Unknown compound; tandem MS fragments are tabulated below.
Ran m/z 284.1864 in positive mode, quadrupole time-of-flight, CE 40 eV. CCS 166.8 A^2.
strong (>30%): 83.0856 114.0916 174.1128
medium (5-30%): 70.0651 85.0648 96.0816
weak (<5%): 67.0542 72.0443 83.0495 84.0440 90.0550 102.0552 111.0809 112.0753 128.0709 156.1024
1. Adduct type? [M+H]+
2. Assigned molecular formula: C15H25NO4
3. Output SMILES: C1CCCCC1C(=O)N(CCC(=O)O)CC1CCCO1
